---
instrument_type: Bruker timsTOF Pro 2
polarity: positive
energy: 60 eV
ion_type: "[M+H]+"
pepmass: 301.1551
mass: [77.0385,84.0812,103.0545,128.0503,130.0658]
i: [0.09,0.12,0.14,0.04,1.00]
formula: C17H20N2O3
groups: carboxylic acid, amide, benzene ring, indole, pyrrolidine
smiles: CC1(C(=O)O)CCN(C(=O)CCc2ccc3[nH]ccc3c2)C1
